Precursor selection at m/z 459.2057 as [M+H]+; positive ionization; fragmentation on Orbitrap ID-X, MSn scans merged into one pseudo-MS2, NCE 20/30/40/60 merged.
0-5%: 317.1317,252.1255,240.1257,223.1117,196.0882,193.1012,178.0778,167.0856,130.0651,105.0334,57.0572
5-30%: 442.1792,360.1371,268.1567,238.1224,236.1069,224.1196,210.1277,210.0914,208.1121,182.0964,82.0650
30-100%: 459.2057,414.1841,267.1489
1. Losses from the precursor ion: H3N (ammonia) to 442.1792, CH3NO (formamide (or NH3 + CO)) to 414.1841
2. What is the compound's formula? C23H30N4O4S
3. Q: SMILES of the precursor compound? C1(C(N)=O)CCN(S(=O)(=O)c2cc(-c3nn(C)c(=O)c4c3CCCC4)ccc2CC)CC1
